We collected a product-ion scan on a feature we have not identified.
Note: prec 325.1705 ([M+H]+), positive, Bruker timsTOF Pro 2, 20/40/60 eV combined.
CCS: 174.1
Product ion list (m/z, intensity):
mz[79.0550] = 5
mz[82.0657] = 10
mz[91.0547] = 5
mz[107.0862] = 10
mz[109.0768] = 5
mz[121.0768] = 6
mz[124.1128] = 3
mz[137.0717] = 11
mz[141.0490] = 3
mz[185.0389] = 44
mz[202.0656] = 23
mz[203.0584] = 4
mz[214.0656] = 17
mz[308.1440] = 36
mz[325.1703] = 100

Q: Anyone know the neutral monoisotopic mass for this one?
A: 324.1620
Q: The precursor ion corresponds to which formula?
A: C15H25N4O2S+
Q: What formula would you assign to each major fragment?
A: 308.1440 C15H22N3O2S+; 214.0656 C8H12N3O2S+; 121.0768 C7H9N2+; 109.0768 C6H9N2+; 107.0862 C8H11+; 91.0547 C7H7+; 82.0657 C5H8N+; 79.0550 C6H7+
Q: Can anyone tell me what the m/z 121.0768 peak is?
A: C7H9N2+
Q: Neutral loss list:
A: H3N (ammonia) to 308.1440
Q: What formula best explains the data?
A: C15H24N4O2S
Q: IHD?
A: 6
Q: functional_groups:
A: primary amine, sulfonamide, piperidine, imidazole
Q: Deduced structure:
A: S(=O)(=O)(c1cn2c(n1)CCCC2)N1CC2CCC1(CN)CC2
